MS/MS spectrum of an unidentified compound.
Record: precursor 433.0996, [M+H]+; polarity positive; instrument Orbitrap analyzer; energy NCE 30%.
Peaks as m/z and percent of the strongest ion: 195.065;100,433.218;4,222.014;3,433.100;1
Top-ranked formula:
C21H21ClN2O4S
Assigned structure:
COc1cc(C(=O)NCCc2csc(-c3ccc(Cl)cc3)n2)cc(OC)c1OC
